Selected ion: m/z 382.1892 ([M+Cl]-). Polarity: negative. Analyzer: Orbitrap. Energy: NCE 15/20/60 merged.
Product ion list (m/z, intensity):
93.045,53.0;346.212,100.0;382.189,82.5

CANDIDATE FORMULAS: C14H29F4N3O2 (+0.6 ppm), C9H27F2N9O3 (-2.0 ppm), C19H29N3O3 (-3.1 ppm), C17H28F3N3O (+3.9 ppm), C15H25N9O (+4.6 ppm); 10 CHNOPSFCl formulas within 5 ppm
FORMULA: C19H29N3O3
PRECURSOR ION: C19H29ClN3O3-
FRAGMENTS: 346.212 C19H28N3O3-
RDBE: 7
GROUPS: amide, carbamate, pyridine
SMILES: CC(NC(=O)OC(C)(C)C)C1CCC(C(=O)Nc2ccncc2)CC1
